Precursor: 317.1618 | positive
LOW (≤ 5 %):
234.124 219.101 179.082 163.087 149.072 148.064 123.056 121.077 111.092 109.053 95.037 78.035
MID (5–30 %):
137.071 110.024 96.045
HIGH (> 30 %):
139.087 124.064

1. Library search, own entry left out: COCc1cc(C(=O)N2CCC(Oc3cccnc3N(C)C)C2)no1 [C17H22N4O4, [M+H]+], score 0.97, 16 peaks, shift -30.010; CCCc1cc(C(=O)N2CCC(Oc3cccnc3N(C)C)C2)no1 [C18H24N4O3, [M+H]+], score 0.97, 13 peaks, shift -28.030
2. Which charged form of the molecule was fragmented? [M+H]+
3. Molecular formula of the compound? C16H20N4O3
4. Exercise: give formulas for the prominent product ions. 179.082 C9H11N2O2+, 149.072 C8H9N2O+, 139.087 C7H11N2O+, 137.071 C7H9N2O+, 124.064 C6H8N2O+, 123.056 C6H7N2O+, 110.024 C5H4NO2+, 96.045 C5H6NO+
5. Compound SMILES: Cc1cc(C(=O)N2CCC(Oc3cccnc3N(C)C)C2)no1
6. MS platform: Bruker timsTOF Pro 2
7. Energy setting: 40 eV
8. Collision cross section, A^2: 166.2
